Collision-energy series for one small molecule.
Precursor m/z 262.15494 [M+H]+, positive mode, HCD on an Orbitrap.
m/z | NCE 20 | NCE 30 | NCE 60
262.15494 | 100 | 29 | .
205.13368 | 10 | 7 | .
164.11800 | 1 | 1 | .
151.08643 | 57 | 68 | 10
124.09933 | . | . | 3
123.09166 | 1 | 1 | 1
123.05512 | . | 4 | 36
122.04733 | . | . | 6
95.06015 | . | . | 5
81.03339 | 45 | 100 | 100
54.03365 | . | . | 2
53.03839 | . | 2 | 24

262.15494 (C14H20N3O2+) is most intense at low collision energy but is overtaken by 81.03339 (C5H5O+) at high collision energy.
Fragments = 151.08643 C8H11N2O+, 123.05512 C6H7N2O+, 81.03339 C5H5O+, 53.03839 C4H5+
Formula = C14H19N3O2
Smiles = CCn1nc(C)c(C(=O)N(C)Cc2ccoc2)c1C
